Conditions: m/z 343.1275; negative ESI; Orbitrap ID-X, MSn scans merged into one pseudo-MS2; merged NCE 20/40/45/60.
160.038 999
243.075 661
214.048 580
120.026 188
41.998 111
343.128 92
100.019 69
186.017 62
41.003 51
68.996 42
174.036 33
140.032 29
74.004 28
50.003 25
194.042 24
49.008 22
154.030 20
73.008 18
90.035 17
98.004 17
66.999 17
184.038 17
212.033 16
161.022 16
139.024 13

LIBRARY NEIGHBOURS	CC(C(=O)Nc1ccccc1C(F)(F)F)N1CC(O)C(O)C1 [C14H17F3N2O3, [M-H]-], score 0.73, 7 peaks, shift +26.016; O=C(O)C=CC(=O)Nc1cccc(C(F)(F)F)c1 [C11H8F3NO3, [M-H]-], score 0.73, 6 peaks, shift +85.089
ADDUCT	[M-H]-
CANDIDATE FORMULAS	C16H19F3N2O3 (0.0 ppm), C21H22ClFO (+1.3 ppm), C12H26FN2O4PS (+3.7 ppm); 37 CHNOPSFCl formulas within 5 ppm
FORMULA	C16H19F3N2O3
PRECURSOR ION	C16H18F3N2O3-
FRAGMENTS	243.075 C11H10F3N2O-; 214.048 C10H7F3NO-; 160.038 C7H5F3N-; 120.026 C7H3FN-; 41.998 CNO-
RDBE	7
SMILES	FC(F)(F)c1cccc(NC(=O)C2CN(C(=O)OC(C)(C)C)C2)c1
